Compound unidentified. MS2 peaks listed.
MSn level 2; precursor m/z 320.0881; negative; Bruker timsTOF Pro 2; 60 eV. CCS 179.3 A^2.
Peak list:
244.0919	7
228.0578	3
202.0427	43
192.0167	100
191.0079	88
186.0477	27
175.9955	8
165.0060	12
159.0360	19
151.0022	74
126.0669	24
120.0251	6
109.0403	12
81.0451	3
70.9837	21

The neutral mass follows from [M-H]- as 320.0881 + 1.0073 = 321.0954 Da.
Filtering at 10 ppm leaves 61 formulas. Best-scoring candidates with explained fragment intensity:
C15H16FN3O2S +2.0 ppm, 100%
C13H21FNO3PS -3.1 ppm, 81%
C10H11N9O4 +6.2 ppm, 88%
Preferred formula C15H16FN3O2S -- +2.0 ppm, RDBE 9, strongest fragment support.
Fragment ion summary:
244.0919 C13H14N3S-, loss of C2HFO2
192.0167 C9H5FN2S-, loss of C6H10NO2
191.0079 C9H4FN2S-, loss of C6H11NO2
109.0403 C5H5N2O-, loss of C10H10FNOS
Substructure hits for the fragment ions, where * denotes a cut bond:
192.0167 *Nc1nc(-c2ccc(F)cc2)cs1
191.0079 *Nc1nc(-c2ccc(F)cc2)cs1
Formula C15H16FN3O2S - structure CC(=O)NC(C)(C)C(=O)Nc1nc(-c2ccc(F)cc2)cs1.
